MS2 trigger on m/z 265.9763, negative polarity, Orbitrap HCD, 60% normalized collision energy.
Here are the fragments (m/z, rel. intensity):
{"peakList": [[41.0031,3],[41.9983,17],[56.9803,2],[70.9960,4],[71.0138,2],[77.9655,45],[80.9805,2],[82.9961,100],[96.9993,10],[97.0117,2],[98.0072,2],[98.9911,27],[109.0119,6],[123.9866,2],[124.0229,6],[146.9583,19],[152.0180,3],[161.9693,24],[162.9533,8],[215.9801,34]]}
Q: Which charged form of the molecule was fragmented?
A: [M-H]-
Q: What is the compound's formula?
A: C8H7F2NO3S2
Q: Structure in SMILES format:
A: O=C(NS(=O)(=O)c1cccs1)C1CC1(F)F
